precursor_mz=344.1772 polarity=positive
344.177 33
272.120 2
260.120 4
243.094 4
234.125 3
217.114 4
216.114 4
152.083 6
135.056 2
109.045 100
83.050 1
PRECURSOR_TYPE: [M+H]+. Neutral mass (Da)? 343.1696. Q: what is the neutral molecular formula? C19H22FN3O2. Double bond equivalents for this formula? 10. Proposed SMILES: O=C(c1cc(C2CC2)[nH]n1)N(Cc1ccc(F)cc1)C1CCOCC1. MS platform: Bruker timsTOF Pro 2. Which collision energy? 20 eV. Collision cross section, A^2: 183.6.
